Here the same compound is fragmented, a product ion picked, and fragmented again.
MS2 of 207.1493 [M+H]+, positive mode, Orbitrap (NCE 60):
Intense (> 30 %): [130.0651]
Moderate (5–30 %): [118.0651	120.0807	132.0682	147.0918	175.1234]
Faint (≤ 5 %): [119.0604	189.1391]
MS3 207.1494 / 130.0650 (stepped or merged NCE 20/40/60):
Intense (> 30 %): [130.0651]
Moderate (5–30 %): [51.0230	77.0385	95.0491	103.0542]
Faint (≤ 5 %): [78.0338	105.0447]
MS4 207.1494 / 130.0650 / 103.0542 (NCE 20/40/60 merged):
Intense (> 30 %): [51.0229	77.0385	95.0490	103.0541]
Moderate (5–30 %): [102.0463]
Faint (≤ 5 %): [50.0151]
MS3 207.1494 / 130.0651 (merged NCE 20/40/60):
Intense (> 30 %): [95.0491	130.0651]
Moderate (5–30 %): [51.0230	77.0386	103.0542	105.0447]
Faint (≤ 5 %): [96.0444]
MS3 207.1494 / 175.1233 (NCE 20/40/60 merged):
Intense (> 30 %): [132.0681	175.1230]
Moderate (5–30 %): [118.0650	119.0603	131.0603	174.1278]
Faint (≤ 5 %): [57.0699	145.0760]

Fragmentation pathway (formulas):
C12H19N2O+, minus C3H11NO gives C9H8N+, minus CHN gives C8H7+
C12H19N2O+, minus CH4O gives C11H15N2+
Question: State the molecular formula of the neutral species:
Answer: C12H18N2O
Question: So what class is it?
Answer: Benzene and substituted derivatives / Toluenes
Question: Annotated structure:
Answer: CCCCc1ccc(N=CNO)c(C)c1
